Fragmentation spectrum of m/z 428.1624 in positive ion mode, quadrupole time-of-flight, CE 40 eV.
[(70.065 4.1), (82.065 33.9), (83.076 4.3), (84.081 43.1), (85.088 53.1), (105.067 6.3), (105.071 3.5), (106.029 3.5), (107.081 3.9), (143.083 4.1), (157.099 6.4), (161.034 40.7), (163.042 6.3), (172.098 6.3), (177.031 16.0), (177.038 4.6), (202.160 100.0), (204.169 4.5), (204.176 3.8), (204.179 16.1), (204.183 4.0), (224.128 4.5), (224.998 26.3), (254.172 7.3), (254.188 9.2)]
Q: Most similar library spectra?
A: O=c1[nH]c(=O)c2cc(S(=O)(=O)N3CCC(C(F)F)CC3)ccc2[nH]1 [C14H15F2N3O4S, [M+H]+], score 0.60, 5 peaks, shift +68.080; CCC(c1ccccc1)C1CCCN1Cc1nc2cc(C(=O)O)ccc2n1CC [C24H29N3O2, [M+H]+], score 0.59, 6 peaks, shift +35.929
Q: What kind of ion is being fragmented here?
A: [M+H]+
Q: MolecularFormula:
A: C22H25N3O4S
Q: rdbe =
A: 12
Q: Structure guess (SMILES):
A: Cc1ccc(CCC2CCN(S(=O)(=O)c3ccc4[nH]c(=O)[nH]c(=O)c4c3)CC2)cc1
Q: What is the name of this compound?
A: 6-({4-[2-(4-methylphenyl)ethyl]piperidin-1-yl}sulfonyl)-1,2,3,4-tetrahydroquinazoline-2,4-dione
